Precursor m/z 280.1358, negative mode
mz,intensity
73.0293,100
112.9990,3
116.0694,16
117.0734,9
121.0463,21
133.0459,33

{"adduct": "[M-H]-", "neutral_mass": "281.1427", "candidate_formulas": "C15H20FNO3 (+1.3 ppm), C12H25Cl2N3 (+1.9 ppm), C13H20ClN5 (+8.4 ppm); 17 CHNOPSFCl formulas within 10 ppm", "formula": "C15H20FNO3", "precursor_ion": "C15H19FNO3-", "fragments": "133.0459 C9H6F-; 121.0463 C8H6F-; 73.0293 C3H5O2-", "groups": "carboxylic acid; amide; benzene ring; aryl fluoride", "smiles": "CCC(C(=O)NC(C)C(C)C(=O)O)c1ccc(F)cc1", "name": "3-[2-(4-fluorophenyl)butanamido]-2-methylbutanoic acid", "instrument": "Bruker timsTOF Pro 2", "collision_energy": "60 eV", "ccs": "169.3"}
